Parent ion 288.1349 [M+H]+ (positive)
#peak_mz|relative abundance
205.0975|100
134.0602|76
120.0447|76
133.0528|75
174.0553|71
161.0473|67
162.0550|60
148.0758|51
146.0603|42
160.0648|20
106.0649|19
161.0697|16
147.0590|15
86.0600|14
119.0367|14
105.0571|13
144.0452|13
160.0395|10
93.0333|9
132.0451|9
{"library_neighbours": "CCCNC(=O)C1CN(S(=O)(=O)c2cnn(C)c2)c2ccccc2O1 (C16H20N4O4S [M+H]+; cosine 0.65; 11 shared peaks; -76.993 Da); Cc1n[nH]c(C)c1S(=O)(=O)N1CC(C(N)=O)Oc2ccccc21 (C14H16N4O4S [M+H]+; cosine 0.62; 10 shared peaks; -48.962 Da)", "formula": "C15H17N3O3", "smiles": "c1ccc2c(c1)OC(C(=O)NC)CN2Cc1cc(C)on1", "instrument": "Bruker timsTOF Pro 2", "collision_energy": "40 eV", "ccs": "161.9"}
